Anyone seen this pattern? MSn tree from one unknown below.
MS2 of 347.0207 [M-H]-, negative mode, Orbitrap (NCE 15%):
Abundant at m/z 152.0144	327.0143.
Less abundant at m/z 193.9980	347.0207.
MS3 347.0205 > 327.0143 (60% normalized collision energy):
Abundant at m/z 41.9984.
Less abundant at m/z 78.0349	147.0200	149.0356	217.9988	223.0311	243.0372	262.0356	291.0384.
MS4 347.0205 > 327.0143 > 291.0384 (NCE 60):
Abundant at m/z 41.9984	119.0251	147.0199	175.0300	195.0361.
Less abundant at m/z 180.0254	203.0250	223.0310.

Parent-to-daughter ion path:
C14H8ClF4N2O2- -(FH)-> C14H7ClF3N2O2- -(ClH)-> C14H6F3N2O2-
Question: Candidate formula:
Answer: C14H9ClF4N2O2
Question: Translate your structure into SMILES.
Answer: O=C(Nc1ccc(Cl)c(C(F)(F)F)c1)Nc1ccc(O)cc1F
